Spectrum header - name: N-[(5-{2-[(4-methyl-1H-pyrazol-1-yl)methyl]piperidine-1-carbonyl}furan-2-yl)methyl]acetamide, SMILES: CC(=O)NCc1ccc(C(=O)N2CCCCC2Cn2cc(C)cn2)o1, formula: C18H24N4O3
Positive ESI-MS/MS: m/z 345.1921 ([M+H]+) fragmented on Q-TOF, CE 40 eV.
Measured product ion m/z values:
96.0446:10[C5H6NO+] 98.0965:3[C6H12N+] 124.0396:2[C6H6NO2+] 126.0919:8[C7H12NO+] 166.0507:39[C8H8NO3+] 176.1070:3[C11H14NO+] 204.1031:3[C12H14NO2+] 205.1094:4 206.1198:2 263.1396:100[C14H19N2O3+]
